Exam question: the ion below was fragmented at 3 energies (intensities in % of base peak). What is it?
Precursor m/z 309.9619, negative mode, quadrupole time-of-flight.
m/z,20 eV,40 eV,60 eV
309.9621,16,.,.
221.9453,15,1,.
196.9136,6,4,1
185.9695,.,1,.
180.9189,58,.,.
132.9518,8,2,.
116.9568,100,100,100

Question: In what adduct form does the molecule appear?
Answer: [M-H]-
Question: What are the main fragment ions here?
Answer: 221.9453 C6H5ClNO2S2-; 180.9189 C4H2ClO2S2-; 116.9568 C4H2ClS-
Question: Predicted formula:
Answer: C9H10ClNO5S2
Question: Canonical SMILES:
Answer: C1OCCN(S(=O)(=O)c2sccc2Cl)C1C(=O)O
